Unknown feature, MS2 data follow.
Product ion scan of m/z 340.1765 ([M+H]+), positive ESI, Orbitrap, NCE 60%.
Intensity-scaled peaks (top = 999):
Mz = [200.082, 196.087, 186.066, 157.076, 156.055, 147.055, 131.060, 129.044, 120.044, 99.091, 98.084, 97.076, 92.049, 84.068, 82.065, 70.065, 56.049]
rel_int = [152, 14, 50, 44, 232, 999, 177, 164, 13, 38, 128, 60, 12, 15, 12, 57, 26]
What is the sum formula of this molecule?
C18H21N5O2
Structural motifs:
amide; tertiary amine; pyridine; piperazine
Suggested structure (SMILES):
C=CCNC(=O)CN1CCN(C(=O)c2nccc3cccnc23)CC1
